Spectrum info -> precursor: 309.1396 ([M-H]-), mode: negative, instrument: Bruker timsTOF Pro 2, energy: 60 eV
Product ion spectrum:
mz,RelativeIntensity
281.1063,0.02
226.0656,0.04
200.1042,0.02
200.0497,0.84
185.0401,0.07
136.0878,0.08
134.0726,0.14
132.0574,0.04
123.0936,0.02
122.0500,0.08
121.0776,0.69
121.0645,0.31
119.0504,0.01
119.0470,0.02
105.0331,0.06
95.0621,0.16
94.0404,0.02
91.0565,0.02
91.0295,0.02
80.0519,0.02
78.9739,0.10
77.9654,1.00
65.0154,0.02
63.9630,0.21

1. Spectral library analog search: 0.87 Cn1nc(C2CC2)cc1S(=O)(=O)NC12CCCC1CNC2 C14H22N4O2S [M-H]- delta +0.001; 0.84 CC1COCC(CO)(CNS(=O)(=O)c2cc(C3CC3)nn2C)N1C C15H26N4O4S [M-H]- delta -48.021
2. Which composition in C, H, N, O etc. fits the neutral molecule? C14H22N4O2S
3. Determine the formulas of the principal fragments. 226.0656 C9H12N3O2S-; 200.0497 C7H10N3O2S-; 185.0401 C7H9N2O2S-; 121.0776 C7H9N2-; 95.0621 C5H7N2-; 78.9739 HNO2S-; 77.9654 NO2S-; 63.9630 O2S-
4. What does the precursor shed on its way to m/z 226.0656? C5H9N
5. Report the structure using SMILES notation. Cn1nc(C2CC2)cc1S(=O)(=O)NC1CCNC12CCC2
